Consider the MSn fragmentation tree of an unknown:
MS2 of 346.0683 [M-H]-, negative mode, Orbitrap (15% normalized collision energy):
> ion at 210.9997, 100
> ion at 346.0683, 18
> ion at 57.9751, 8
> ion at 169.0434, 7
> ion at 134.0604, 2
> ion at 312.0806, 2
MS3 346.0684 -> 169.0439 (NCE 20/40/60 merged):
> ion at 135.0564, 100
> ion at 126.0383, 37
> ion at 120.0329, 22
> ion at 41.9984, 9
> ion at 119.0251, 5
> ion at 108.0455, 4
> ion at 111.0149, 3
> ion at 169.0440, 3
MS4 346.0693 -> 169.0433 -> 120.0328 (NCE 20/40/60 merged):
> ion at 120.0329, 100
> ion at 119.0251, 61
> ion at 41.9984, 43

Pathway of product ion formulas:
C16H16N3O2S2- -(C9H7NOS)-> C7H9N2OS-
formula: C16H17N3O2S2
smiles: c1(C)sc(NC(=S)NC(=O)c2ccccc2C)c(C(N)=O)c1C
